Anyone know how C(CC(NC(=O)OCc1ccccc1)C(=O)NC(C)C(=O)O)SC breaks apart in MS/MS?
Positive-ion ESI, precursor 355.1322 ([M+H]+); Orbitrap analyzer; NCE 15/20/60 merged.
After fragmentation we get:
pico 217.082 intens. 1.00 <C8H13N2O5+>, pico 91.054 intens. 0.70 <C7H7+>, pico 173.092 intens. 0.15 <C7H13N2O3+>, pico 74.060 intens. 0.12 <C3H8NO+>
pico 56.049 intens. 0.11 <C3H6N+>, pico 171.076 intens. 0.11 <C7H11N2O3+>, pico 44.049 intens. 0.07 <C2H6N+>, pico 99.055 intens. 0.05 <C4H7N2O+>
pico 127.086 intens. 0.05 <C6H11N2O+>, pico 311.142 intens. 0.05 <C15H23N2O3S+>, pico 194.100 intens. 0.03 <C11H16NS+>, pico 88.039 intens. 0.02 <C3H6NO2+>
pico 104.053 intens. 0.02 <C4H10NS+>, pico 84.044 intens. 0.02 <C4H6NO+>, pico 72.044 intens. 0.02 <C3H6NO+>
